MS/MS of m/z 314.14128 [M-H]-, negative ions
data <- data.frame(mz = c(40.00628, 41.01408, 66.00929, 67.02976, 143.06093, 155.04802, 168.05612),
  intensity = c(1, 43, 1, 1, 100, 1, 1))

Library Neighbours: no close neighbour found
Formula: C19H17N5
Fragments: 143.06093 C9H7N2-; 41.01408 CHN2-
Rdbe: 14
Groups: aniline nitrogen; nitrile; guanidine; benzene ring; pyridine
Smiles: CC(N=C(NC#N)Nc1cccc2ncccc12)c1ccccc1
Instrument: Orbitrap ID-X
Collision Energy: NCE 60%
